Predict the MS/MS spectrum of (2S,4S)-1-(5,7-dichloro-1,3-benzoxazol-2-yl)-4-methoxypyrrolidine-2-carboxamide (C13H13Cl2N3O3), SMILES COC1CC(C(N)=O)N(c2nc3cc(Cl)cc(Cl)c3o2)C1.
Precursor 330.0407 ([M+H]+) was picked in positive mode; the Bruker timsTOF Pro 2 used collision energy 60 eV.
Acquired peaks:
132.961=100.0 252.994=89.1 160.957=42.1
225.983=33.0 218.025=30.6 190.030=17.7
189.022=15.5
